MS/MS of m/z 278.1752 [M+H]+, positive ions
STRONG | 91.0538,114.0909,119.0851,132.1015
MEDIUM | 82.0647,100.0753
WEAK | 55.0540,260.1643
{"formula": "C16H23NO3", "precursor_ion": "C16H24NO3+", "groups": "amide, alcohol, methoxy, benzene ring, pyrrolidine", "smiles": "CCC(C(=O)N1CC(OC)CC1CO)c1ccccc1", "instrument": "Orbitrap ID-X", "collision_energy": "NCE 30%"}
